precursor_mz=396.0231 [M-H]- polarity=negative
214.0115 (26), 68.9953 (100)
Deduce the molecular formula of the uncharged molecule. C16H10ClF6NO2
Key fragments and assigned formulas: 68.9953 CF3-
Which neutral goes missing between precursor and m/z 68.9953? C15H9ClF3NO2
Identify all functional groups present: amide; alcohol; benzene ring; trifluoromethyl; aryl chloride
SMILES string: FC(F)(F)C(O)(c1ccc(NC(=O)c2ccccc2Cl)cc1)C(F)(F)F
MS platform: Orbitrap ID-X
Which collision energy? NCE 60%
